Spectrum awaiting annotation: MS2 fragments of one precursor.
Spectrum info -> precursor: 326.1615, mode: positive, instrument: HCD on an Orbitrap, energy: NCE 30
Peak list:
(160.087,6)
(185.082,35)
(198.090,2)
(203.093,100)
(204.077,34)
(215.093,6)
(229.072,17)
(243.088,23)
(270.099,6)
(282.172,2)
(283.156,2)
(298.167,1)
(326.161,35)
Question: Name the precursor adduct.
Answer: [M+H]+
Question: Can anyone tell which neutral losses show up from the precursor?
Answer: C4H8 (butene) to 270.099
Question: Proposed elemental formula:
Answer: C17H19N5O2
Question: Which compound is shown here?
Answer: N-(3-tert-butyl-1,2-oxazol-5-yl)-2-cyclopropylimidazo[1,2-b]pyridazine-6-carboxamide
Question: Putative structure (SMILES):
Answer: CC(C)(C)c1cc(NC(=O)c2ccc3nc(C4CC4)cn3n2)on1
